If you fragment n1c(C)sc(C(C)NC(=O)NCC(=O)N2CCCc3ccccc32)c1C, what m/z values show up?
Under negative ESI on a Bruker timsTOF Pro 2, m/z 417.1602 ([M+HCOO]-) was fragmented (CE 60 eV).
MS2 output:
- LARGE [> 30 %]: 99.019	112.021	125.036	130.066	132.082	140.018
- MEDIUM [5–30 %]: 70.995	98.012	122.036	128.050	195.028	238.067
Collision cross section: 194.8
